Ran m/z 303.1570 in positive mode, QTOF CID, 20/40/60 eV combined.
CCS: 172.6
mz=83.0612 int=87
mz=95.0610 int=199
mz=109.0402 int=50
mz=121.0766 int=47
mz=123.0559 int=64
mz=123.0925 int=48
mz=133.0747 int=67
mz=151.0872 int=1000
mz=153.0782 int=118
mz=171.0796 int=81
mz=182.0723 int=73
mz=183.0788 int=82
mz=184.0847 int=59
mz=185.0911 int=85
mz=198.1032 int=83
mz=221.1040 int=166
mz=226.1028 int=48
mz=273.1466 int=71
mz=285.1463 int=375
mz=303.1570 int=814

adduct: [M+H]+
candidate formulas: C14H18N6O2 (+2.0 ppm), C9H18F4N6O (+6.3 ppm), C22H19F (+8.8 ppm); 30 CHNOPSFCl formulas within 10 ppm
formula: C14H18N6O2
fragments: 285.1463 C14H17N6O+; 273.1466 C13H17N6O+; 221.1040 C10H13N4O2+; 153.0782 C6H9N4O+; 151.0872 C8H11N2O+; 133.0747 C8H9N2+; 95.0610 C5H7N2+; 83.0612 C4H7N2+
groups: amide, pyrazole
smiles: CNC(=O)c1ccc(NC2CCOC2c2ccnn2C)nn1
name: N-methyl-6-{[(2S,3S)-2-(1-methyl-1H-pyrazol-5-yl)oxolan-3-yl]amino}pyridazine-3-carboxamide
